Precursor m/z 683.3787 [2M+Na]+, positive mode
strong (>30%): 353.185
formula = C19H26N2O3
instrument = Bruker timsTOF Pro 2
collision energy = stepped 20/40/60 eV
ccs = 269.9
